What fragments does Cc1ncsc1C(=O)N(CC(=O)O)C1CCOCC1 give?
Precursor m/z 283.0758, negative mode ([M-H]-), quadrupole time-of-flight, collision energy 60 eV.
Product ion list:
70.996 (100)
98.006 (13) C4H4NS-
